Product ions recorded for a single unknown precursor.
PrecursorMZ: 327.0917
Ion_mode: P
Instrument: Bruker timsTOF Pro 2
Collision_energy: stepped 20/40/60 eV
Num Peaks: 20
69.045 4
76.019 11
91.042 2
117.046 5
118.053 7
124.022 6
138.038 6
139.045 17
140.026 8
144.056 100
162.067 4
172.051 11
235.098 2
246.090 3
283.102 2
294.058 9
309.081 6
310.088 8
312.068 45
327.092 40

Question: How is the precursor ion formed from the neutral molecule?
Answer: [M+H]+
Question: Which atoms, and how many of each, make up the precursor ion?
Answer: C16H15N4O2S+
Question: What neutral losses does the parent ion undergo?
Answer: CH3 (a methyl radical) to 312.068; H2O (water) to 309.081
Question: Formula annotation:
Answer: C16H14N4O2S
Question: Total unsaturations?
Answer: 12
Question: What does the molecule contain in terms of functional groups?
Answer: amide, benzene ring, pyridine, pyrazole
Question: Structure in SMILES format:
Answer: CS(=O)c1ccc(NC(=O)c2cc(-n3cccn3)ccn2)cc1
Question: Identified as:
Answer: N-(4-methanesulfinylphenyl)-4-(1H-pyrazol-1-yl)pyridine-2-carboxamide
